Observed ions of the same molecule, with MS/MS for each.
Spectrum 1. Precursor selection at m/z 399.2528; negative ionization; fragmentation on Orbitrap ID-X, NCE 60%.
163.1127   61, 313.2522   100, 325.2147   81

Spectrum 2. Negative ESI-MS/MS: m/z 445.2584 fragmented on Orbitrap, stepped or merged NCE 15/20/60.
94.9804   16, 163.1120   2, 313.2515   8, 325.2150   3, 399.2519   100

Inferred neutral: 400.2601 from 399.2528 as [M-H]-; 400.2602 from 445.2584 as [M+HCOO]-
formula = C25H36O4
fragments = from the [M+HCOO]- precursor, 399.2519 C25H35O4-; 313.2515 C22H33O-
class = Lipids and lipid-like molecules > Steroids and steroid derivatives > Steroid acids
np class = Terpenoids > Triterpenoids > Cucurbitane triterpenoids
smiles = CC(C(=O)O)C1CCC2(C)C3C(=O)C=C4C(CCC(=O)C4(C)C)C3(C)CCC12C
